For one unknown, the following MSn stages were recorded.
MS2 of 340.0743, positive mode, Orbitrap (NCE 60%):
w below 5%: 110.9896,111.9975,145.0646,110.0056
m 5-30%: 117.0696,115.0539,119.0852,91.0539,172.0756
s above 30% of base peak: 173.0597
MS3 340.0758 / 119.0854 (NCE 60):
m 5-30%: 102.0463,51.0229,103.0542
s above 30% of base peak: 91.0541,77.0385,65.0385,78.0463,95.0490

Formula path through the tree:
C17H14N3O3S+, minus C8H3N3O3S gives C9H11+
adduct	[M+H]+
formula	C17H13N3O3S
smiles	Cc1ccc2c(C)c(C(=O)Nc3nonc3-c3cccs3)oc2c1
